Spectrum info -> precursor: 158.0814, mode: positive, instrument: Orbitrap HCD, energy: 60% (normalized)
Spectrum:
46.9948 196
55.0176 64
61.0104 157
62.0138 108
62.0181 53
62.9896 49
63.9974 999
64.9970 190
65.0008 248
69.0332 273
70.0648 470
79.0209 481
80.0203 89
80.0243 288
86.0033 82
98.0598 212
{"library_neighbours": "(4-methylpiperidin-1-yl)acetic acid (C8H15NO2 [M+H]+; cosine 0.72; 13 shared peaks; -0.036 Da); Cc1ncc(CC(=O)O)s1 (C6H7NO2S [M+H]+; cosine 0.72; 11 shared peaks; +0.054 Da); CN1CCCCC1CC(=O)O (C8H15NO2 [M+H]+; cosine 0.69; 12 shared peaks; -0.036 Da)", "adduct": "[M+H]+", "formula": "C7H11NO3", "fragments": "98.0598 C5H8NO+, 70.0648 C4H8N+, 69.0332 C4H5O+, 55.0176 C3H3O+", "smiles": "O=C(O)CCN1CCCC1=O", "name": "3-(2-oxopyrrolidin-1-yl)propanoic acid"}
